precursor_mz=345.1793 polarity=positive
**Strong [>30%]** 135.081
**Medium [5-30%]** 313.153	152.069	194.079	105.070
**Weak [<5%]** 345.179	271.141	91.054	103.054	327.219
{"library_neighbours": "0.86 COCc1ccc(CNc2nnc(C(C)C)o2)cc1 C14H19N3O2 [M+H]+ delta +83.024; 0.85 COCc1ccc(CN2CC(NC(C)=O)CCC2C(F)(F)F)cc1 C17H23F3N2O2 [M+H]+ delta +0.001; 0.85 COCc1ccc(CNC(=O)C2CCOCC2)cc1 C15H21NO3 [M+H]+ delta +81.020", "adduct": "[M+H]+", "neutral_mass": "344.1712", "formula": "C17H23F3N2O2", "fragments": "313.153 C16H20F3N2O+, 194.079 C8H11F3NO+, 152.069 C6H9F3N+, 135.081 C9H11O+, 105.070 C8H9+", "smiles": "COCc1ccc(CNC2CCC(C(F)(F)F)N(C(C)=O)C2)cc1", "instrument": "Bruker timsTOF Pro 2", "collision_energy": "20 eV", "ccs": "184.3"}
